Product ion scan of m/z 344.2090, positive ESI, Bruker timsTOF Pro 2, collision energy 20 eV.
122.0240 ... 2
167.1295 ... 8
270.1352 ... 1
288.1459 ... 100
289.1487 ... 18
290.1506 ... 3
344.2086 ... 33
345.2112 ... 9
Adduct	[M+H]+
Candidate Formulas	C9H27FN9O2P (+2.3 ppm), C18H25N5O2 (+2.6 ppm), C17H29NO6 (+6.5 ppm); 28 CHNOPSFCl formulas within 10 ppm
Formula	C18H25N5O2
Precursor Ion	C18H26N5O2+
Smiles	c1(N(C)C)nc(C)cc(CNC(=O)c2ccc(OC(C)(C)C)nc2)n1
Name	6-(tert-butoxy)-N-{[2-(dimethylamino)-6-methylpyrimidin-4-yl]methyl}pyridine-3-carboxamide
